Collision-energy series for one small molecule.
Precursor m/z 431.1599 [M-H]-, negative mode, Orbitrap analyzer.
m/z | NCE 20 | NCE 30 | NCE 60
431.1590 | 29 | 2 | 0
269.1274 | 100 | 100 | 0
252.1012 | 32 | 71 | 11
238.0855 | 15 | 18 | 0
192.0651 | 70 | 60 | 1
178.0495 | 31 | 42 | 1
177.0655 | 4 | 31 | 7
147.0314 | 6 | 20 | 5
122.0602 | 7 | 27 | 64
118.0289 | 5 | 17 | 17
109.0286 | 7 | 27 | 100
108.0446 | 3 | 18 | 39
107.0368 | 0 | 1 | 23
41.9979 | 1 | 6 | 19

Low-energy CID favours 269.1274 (C16H17N2O2-), whereas high-energy CID favours 109.0286 (C6H5O2-).
What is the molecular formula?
C25H24N2O5
Annotation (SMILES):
COc1cccc(NC(=O)C(Cc2ccccc2)NC(=O)C2COc3ccccc3O2)c1
What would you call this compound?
EiM08-08788
